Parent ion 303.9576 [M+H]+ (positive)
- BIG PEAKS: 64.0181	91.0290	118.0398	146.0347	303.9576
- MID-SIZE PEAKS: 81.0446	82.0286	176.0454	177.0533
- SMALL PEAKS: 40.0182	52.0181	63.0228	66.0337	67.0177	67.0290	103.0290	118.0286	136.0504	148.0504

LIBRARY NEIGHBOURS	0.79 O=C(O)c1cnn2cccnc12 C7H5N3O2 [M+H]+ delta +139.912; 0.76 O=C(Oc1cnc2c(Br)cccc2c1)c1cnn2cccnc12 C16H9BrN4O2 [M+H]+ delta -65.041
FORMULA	C8H6IN3O2
RDBE	7
SMILES	COC(=O)c1cnc2n[nH]c(I)c2c1
NAME	METHYL 3-IODO-1H-PYRAZOLO[3,4-B]PYRIDINE-5-CARBOXYLATE
INSTRUMENT	Orbitrap ID-X, MSn scans merged into one pseudo-MS2
COLLISION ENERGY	stepped or merged NCE 20/40/45/60
